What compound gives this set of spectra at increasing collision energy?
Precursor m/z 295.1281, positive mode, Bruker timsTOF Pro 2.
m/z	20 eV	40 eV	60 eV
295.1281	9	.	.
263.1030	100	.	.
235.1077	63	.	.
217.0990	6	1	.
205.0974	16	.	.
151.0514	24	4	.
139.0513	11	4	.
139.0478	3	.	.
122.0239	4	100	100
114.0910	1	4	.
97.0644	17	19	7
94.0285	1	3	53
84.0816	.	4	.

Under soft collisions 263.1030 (C13H15N2O4+) leads; under hard collisions 122.0239 (C6H4NO2+) leads.
Adduct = [M+H]+
Fragments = 263.1030 C13H15N2O4+; 235.1077 C12H15N2O3+; 205.0974 C11H13N2O2+; 151.0514 C7H7N2O2+; 139.0513 C6H7N2O2+; 122.0239 C6H4NO2+; 97.0644 C6H9O+; 94.0285 C5H4NO+
Formula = C14H18N2O5
Smiles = c1ccc(C(=O)NCC2(C(=O)OC)CCOCC2)c(O)n1
